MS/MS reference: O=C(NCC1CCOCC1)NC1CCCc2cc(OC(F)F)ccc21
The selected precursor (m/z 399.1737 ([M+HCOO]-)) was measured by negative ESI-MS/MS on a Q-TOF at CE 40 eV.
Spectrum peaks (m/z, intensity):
[157.0984, 100.0] = C7H13N2O2-; [157.0470, 42.9] = C8H7F2O-; [212.0887, 20.5] = C11H12F2NO-; [353.1603, 12.4]; [354.1724, 10.3]; [210.0718, 2.5]; [144.1649, 2.4]
Ion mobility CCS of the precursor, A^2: 198.1
